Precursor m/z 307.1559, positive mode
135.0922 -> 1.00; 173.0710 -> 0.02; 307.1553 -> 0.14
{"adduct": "[M+H]+", "formula": "C18H18N4O", "smiles": "Cn1ncc2c1CCCC2NC(=O)c1ccc2ccccc2n1", "name": "N-(1-methyl-4,5,6,7-tetrahydro-1H-indazol-4-yl)quinoline-2-carboxamide", "instrument": "Bruker timsTOF Pro 2", "collision_energy": "20 eV", "ccs": "179.2"}
